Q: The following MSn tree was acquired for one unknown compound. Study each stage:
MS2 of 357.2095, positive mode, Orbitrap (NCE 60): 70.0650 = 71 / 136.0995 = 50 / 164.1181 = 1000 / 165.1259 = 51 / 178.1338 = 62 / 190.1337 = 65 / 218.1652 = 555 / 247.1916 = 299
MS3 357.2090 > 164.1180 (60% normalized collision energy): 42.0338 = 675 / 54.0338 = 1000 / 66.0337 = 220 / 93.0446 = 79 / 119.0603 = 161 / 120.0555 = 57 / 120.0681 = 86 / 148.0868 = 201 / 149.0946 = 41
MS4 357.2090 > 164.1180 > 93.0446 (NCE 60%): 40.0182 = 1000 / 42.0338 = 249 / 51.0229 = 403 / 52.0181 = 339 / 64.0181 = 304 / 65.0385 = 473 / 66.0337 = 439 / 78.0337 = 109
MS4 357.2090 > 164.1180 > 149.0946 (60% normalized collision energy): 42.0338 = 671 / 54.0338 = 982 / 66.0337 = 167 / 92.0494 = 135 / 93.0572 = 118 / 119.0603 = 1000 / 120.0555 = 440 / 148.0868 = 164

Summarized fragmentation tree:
C17H27F2N4O2+ -(C8H13F2NO2)-> C9H14N3+ -(C4H9N)-> C5H5N2+
C17H27F2N4O2+ -(C8H13F2NO2)-> C9H14N3+ -(CH3)-> C8H11N3+
Ion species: [M+H]+. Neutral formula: C17H26F2N4O2. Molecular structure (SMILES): C1CN(c2cc(C)nc(C(C)C)n2)CCC1N(C)C(=O)COC(F)F.
